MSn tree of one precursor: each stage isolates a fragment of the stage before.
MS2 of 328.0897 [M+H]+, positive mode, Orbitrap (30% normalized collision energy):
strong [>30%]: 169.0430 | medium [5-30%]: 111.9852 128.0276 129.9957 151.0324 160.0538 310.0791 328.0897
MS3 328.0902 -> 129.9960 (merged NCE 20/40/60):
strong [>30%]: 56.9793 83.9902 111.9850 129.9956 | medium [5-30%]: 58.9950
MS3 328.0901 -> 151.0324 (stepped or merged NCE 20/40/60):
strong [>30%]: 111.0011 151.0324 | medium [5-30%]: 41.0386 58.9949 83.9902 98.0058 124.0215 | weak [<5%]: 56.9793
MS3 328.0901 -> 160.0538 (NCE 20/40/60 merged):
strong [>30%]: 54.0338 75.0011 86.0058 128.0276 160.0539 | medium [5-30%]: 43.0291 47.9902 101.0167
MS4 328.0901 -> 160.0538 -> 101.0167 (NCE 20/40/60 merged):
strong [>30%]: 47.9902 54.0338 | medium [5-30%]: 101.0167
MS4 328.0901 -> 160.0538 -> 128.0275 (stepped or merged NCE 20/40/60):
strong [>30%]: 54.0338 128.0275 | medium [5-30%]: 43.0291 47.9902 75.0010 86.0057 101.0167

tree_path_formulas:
C12H18N5O2S2+ -(C5H11N3O2S)-> C7H7N2S+
C12H18N5O2S2+ -(C7H8N2OS)-> C5H10N3OS+ -(C2H5NO)-> C3H5N2S+
C12H18N5O2S2+ -(C7H8N2OS)-> C5H10N3OS+ -(CH4O)-> C4H6N3S+
- Formula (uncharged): C12H17N5O2S2
- Annotation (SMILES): COCCc1nsc(NC(C)CNC(=O)c2ccsn2)n1
